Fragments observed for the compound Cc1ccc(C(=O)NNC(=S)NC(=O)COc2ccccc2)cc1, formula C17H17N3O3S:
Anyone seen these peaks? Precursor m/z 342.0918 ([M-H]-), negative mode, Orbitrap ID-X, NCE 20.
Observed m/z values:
308.1031 (999), 191.0276 (317, C9H7N2OS-), 248.0490 (270, C11H10N3O2S-), 342.0907 (198, C17H16N3O3S-), 57.9751 (179, CNS-), 93.0340 (156, C6H5O-), 207.0223 (103, C9H7N2O2S-), 175.0506 (79), 112.9809 (68, C3HN2OS-), 283.1082 (53), 149.0712 (46, C8H9N2O-), 134.0605 (42, C8H8NO-)
